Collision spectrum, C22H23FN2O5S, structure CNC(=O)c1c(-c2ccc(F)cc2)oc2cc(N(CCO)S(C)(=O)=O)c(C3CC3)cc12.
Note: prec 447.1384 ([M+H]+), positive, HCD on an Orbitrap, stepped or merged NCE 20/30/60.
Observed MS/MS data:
271.0764 (100), 314.1187 (92), 368.1536 (66), 337.1355 (58), 340.0981 (44), 252.1183 (41), 250.1028 (31), 244.0650 (28), 278.0982 (24), 306.0929 (21), 123.0236 (20), 280.1135 (20), 70.0648 (17), 228.0341 (14), 323.1194 (11), 229.0537 (10), 265.0898 (9), 447.1414 (9), 264.0817 (9), 58.0285 (9)
